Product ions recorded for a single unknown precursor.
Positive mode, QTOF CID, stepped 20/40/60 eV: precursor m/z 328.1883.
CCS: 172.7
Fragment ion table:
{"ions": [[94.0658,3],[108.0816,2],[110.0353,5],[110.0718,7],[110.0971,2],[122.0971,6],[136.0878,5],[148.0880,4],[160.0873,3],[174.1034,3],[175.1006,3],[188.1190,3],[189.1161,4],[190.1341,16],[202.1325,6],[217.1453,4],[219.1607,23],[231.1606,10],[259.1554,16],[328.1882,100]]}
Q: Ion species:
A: [M+H]+
Q: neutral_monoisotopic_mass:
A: 327.1808
Q: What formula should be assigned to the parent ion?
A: C16H22N7O+
Q: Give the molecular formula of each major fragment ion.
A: 259.1554 C14H19N4O+, 231.1606 C13H19N4+, 219.1607 C12H19N4+, 190.1341 C11H16N3+, 136.0878 C7H10N3+, 122.0971 C8H12N+, 110.0718 C5H8N3+, 110.0353 C4H4N3O+
Q: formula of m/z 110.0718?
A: C5H8N3+
Q: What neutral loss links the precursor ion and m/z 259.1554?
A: C2H3N3
Q: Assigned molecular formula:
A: C16H21N7O
Q: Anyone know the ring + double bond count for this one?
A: 10
Q: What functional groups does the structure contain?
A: amide; pyrrolidine
Q: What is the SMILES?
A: O=C(Cn1cncn1)N1CC(c2nc(C3CC3)n[nH]2)C(C2CC2)C1
